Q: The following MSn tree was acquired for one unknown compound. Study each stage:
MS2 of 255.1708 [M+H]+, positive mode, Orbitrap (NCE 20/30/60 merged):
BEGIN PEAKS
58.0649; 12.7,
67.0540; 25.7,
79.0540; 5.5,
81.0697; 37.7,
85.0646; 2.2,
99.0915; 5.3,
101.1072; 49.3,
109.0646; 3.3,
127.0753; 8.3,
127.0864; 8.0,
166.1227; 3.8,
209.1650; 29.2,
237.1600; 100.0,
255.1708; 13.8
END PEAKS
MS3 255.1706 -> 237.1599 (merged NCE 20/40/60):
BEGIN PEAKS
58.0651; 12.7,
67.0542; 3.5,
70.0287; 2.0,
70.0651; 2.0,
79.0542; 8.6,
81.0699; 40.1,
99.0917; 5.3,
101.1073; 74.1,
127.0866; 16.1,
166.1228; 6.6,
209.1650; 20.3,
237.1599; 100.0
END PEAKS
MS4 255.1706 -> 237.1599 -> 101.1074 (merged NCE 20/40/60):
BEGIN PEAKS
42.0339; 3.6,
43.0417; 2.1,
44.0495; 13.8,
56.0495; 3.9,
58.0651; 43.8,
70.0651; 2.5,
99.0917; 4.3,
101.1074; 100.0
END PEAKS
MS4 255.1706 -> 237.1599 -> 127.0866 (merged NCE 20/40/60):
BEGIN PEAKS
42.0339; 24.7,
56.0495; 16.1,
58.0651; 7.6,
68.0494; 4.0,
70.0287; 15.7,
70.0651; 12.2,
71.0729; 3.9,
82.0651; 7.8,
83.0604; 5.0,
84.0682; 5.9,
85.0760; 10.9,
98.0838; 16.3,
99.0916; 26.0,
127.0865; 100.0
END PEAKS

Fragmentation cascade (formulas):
C13H23N2O3+ -(H2O)-> C13H21N2O2+ -(C8H8O2)-> C5H13N2+
C13H23N2O3+ -(H2O)-> C13H21N2O2+ -(C7H10O)-> C6H11N2O+
Formula: C13H22N2O3
Smiles: CN1CCN(C(=O)CC2(C(=O)O)CCCC2)CC1
